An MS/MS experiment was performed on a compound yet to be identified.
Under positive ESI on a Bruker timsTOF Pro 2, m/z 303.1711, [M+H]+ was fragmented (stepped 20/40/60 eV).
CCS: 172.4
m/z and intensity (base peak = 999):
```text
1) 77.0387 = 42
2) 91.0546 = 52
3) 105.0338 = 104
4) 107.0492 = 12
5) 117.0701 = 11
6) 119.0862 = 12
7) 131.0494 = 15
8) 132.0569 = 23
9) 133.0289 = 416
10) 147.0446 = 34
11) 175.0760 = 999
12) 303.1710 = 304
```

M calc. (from [M+H]+): 303.1711 - 1.0073 = 302.1638 Da
21 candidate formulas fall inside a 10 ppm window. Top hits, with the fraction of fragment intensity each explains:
C10H22N8OS +0.3 ppm, 72%
C8H24FN6O3P +2.2 ppm, 62%
C17H22N2O3 +2.6 ppm, 99%
C12H23ClN6O +5.4 ppm, 91%
C10H19FN8O2 +7.7 ppm, 73%
The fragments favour C17H22N2O3 (+2.6 ppm; RDBE 8).
Identify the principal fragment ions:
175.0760 C11H11O2+, loss of C6H12N2O
147.0446 C9H7O2+, loss of C8H16N2O
133.0289 C8H5O2+, loss of C9H18N2O
105.0338 C7H5O+, loss of C10H18N2O2; benzoyl
91.0546 C7H7+, loss of C10H16N2O3
77.0387 C6H5+, loss of C11H18N2O3; phenyl
Structural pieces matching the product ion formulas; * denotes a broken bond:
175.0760 *C(=O)c1cccc2c1OCC2(C)C
The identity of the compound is CC1(C)COc2c(C(=O)N3CCC(CC(N)=O)C3)cccc21, formula C17H22N2O3.
